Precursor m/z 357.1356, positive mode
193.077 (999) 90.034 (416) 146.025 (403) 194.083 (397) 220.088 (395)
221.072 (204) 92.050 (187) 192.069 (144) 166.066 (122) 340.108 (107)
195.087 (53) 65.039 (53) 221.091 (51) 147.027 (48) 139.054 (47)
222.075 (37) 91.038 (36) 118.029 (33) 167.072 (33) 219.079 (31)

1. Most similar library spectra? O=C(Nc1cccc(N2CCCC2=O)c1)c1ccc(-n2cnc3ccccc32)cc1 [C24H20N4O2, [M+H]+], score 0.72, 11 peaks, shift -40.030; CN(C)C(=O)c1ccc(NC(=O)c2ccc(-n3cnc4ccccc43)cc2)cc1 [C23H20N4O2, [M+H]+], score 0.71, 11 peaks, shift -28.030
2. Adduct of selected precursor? [M+H]+
3. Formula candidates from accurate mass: C9H19F2N8O3P (-0.7 ppm), C21H16N4O2 (+2.8 ppm), C18H26ClO3P (-7.0 ppm); 81 CHNOPSFCl formulas within 10 ppm
4. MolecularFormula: C21H16N4O2
5. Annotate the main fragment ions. 221.072 C14H9N2O+, 220.088 C14H10N3+, 193.077 C13H9N2+, 192.069 C13H8N2+, 166.066 C12H8N+, 146.025 C8H4NO2+, 92.050 C6H6N+, 90.034 C6H4N+
6. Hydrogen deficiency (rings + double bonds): 16
7. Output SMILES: c1cccc2ncn(-c3ccc(C(=O)Nc4ccccc4C(N)=O)cc3)c12
8. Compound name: 4-(1H-1,3-benzodiazol-1-yl)-N-(2-carbamoylphenyl)benzamide
9. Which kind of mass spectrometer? Bruker timsTOF Pro 2
10. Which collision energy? 60 eV
11. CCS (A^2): 194.7
